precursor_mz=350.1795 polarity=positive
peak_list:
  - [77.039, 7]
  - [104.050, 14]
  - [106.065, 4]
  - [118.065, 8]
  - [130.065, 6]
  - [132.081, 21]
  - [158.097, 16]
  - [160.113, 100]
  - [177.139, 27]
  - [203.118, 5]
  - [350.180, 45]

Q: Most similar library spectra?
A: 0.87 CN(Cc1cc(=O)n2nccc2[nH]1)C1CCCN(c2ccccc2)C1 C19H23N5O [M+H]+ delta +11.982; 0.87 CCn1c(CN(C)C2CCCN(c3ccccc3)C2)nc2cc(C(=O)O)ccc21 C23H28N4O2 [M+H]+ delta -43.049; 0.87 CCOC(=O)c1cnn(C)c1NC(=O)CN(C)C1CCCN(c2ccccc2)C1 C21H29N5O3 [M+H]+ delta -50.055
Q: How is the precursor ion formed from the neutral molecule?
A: [M+H]+
Q: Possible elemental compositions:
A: C16H28FNO4S (-0.2 ppm), C17H21F2N5O (+2.3 ppm), C19H27NO3S (+3.0 ppm), C13H28N5O2PS (+6.0 ppm), C12H24FN7O2S (+7.4 ppm); 36 CHNOPSFCl formulas within 10 ppm
Q: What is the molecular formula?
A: C17H21F2N5O
Q: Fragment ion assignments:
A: 177.139 C11H17N2+; 160.113 C11H14N+; 158.097 C11H12N+; 132.081 C9H10N+; 104.050 C7H6N+
Q: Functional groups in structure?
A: aniline nitrogen; urea; benzene ring; piperidine; pyrazole
Q: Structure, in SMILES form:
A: O=C(Nc1cnn(CC(F)F)c1)NC1CCCN(c2ccccc2)C1
Q: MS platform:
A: Bruker timsTOF Pro 2
Q: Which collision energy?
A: 20/40/60 eV combined
Q: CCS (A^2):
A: 183.0
